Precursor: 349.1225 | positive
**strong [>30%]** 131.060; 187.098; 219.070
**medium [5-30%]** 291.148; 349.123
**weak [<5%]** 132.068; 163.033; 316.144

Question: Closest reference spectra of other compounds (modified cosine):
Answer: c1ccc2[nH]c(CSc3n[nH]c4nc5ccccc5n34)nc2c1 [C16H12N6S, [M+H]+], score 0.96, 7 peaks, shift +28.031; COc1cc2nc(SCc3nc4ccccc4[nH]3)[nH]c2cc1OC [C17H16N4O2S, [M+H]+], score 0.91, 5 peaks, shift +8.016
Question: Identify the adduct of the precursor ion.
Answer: [M+H]+
Question: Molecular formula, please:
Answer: C18H16N6S
Question: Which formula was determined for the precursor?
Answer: C18H17N6S+
Question: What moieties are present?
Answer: thioether; benzene ring; imidazole
Question: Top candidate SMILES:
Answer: CCn1c2ccccc2n2c(SCc3nc4ccccc4[nH]3)nnc12
Question: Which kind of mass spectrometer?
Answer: Orbitrap ID-X
Question: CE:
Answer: NCE 30%
